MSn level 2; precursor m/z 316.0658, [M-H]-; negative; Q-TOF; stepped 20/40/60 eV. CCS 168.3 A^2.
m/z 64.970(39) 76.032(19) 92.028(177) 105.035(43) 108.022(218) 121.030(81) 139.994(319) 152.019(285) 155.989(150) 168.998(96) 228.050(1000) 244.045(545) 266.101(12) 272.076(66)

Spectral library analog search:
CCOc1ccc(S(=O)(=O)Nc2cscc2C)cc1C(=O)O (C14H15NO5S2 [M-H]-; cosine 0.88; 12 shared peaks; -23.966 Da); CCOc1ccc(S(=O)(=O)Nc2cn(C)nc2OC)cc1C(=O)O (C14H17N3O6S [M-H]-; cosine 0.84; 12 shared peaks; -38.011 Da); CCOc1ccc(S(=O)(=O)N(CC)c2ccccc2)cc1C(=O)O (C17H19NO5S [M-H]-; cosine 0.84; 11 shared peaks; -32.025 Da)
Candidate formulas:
C13H16FNO5S (-0.8 ppm), C11H13ClF5N3 (+4.0 ppm), C9H18ClFN3O4P (+7.3 ppm); 57 CHNOPSFCl formulas within 10 ppm
What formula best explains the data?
C13H16FNO5S
What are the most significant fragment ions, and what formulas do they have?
244.045 C10H11FNO3S-, 228.050 C10H11FNO2S-, 155.989 C6H4O3S-, 152.019 C4H7FNO2S-, 108.022 C6H4O2-
In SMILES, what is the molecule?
O=S(=O)(c1ccc(OCC)c(C(=O)O)c1)N1CCC(F)C1
Name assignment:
2-ethoxy-5-{[(3R)-3-fluoropyrrolidin-1-yl]sulfonyl}benzoic acid
